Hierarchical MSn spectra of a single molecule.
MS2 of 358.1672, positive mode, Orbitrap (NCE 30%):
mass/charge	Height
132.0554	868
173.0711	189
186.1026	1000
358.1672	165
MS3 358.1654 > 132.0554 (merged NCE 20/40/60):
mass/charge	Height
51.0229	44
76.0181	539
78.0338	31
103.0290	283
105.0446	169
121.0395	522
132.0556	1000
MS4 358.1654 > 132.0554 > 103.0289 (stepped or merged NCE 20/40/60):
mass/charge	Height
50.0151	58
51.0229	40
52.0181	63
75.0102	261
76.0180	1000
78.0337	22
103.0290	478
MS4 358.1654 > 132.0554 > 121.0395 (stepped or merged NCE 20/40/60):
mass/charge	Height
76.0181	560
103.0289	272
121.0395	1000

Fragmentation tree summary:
C21H20N5O+ -(C14H14N2O)-> C7H6N3+ -(CH3N)-> C6H3N2+
adduct: [M+H]+
formula: C21H19N5O
smiles: C1CC(n2nc(-c3ccccc3)ccc2=O)CCN1c1cc(C#N)ccn1
